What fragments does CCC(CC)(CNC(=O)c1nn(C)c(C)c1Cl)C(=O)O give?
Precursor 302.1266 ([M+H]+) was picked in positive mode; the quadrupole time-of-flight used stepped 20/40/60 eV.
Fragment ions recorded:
**Tall (>30%)** 157.0173
**Medium (5-30%)** 174.0434	186.0437	256.1220	284.1170
CCS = 166.3
